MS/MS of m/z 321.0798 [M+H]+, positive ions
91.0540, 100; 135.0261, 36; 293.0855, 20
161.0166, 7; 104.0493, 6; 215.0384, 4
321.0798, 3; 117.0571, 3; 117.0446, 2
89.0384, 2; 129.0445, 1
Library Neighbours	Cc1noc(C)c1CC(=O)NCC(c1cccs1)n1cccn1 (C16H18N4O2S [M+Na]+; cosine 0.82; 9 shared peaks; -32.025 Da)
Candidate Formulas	C9H22ClN2O4PS (-0.4 ppm), C17H12N4OS (-2.1 ppm), C17H18ClO2P (-2.4 ppm), C11H17ClF4N2S (-3.7 ppm); 37 CHNOPSFCl formulas within 5 ppm
Formula	C17H12N4OS
Fragments	293.0855 C16H13N4S+; 215.0384 C10H7N4S+; 91.0540 C7H7+
Smiles	O=c1c(-c2ccccc2)nnc2sc(Cc3ccccc3)nn12
Instrument	Orbitrap ID-X
Collision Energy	NCE 45%
